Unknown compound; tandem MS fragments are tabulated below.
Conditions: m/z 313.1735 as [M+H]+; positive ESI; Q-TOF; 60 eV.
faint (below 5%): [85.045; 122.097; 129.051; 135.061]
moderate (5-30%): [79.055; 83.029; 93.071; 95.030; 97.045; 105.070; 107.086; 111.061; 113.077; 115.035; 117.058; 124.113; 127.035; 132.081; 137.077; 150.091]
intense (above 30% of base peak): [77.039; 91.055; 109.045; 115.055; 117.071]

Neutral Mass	312.1649
Precursor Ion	C16H23F2N2O2+
Fragments	137.077 C9H10F+; 109.045 C7H6F+; 105.070 C8H9+; 91.055 C7H7+; 79.055 C6H7+
Formula	C16H22F2N2O2
Rdbe	6
Groups	urea, piperidine, pyrrolidine
Smiles	O=C(NCC1C2COCC12)N1C2CCC1CC1(C2)CC1(F)F
